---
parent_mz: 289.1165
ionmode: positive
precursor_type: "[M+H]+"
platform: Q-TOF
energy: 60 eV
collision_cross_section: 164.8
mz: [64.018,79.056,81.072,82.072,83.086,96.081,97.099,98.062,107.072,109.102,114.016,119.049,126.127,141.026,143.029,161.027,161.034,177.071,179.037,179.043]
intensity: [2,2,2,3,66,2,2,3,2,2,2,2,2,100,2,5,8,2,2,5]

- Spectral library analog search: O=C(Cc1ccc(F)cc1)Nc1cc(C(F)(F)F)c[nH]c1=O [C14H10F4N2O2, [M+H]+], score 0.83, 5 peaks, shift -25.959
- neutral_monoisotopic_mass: 288.1086
- Write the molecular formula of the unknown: C13H15F3N2O2
- Which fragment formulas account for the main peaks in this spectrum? 179.043 C6H6F3N2O+; 161.034 C8H5N2O2+; 141.026 C6H3F2N2+; 83.086 C6H11+
- m/z 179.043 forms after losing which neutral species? C7H10O
- What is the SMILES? c1(C(F)(F)F)c[nH]c(=O)c(NC(=O)C2CCCCC2)c1
